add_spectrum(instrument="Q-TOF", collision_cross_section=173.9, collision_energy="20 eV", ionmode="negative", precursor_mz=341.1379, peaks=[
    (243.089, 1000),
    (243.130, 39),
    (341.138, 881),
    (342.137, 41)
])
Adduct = [M-H]-
Formula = C16H18N6O3
Fragments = 243.089 C12H11N4O2-
Name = 5-methyl-N-[(3S,4S)-4-[(1-methyl-1H-pyrazol-4-yl)oxy]oxolan-3-yl]pyrazolo[1,5-a]pyrimidine-3-carboxamide
Smiles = Cc1ccn2ncc(C(=O)NC3COCC3Oc3cnn(C)c3)c2n1
